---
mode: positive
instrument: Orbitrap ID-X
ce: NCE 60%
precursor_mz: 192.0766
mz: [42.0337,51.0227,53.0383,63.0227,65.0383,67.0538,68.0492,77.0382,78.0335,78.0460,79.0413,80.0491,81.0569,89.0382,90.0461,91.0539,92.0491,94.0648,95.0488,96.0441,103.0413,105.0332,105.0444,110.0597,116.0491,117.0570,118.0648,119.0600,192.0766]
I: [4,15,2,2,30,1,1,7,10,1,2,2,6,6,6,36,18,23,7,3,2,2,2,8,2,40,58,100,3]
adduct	[M+H]+
neutral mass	191.0695
formula	C9H9N3O2
fragments	78.0335 C5H4N+, 65.0383 C5H5+, 51.0227 C4H3+
smiles	Cn1cccc1-c1cc(C(=O)O)[nH]n1
